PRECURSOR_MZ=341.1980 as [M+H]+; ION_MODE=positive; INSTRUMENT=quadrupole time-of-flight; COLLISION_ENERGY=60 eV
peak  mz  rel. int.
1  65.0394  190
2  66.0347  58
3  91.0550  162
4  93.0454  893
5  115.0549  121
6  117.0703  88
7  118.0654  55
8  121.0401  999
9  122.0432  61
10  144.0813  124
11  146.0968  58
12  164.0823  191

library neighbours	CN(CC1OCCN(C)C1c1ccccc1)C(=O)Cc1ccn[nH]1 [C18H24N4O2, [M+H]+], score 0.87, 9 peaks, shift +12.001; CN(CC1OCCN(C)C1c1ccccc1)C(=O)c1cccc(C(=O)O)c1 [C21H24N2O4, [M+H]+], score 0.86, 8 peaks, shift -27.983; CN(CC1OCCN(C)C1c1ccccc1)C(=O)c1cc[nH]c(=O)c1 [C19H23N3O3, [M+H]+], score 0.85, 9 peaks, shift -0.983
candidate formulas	C16H25FN4O3 (-1.0 ppm), C19H24N4O2 (+2.3 ppm), C14H30FN2O4P (-5.9 ppm), C16H34ClO3P (-7.9 ppm); 37 CHNOPSFCl formulas within 10 ppm
formula	C19H24N4O2
fragments	164.0823 C8H10N3O+; 146.0968 C10H12N+; 144.0813 C10H10N+; 121.0401 C6H5N2O+; 117.0703 C9H9+; 115.0549 C9H7+; 93.0454 C5H5N2+; 91.0550 C7H7+
diagnostic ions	91.0550 = benzyl/tropylium
groups	amide; tertiary amine; benzene ring; morpholine
smiles	Cc1ccc(C(=O)N(C)CC2OCCN(C)C2c2ccccc2)nn1
name	N,6-dimethyl-N-{[(2S,3S)-4-methyl-3-phenylmorpholin-2-yl]methyl}pyridazine-3-carboxamide
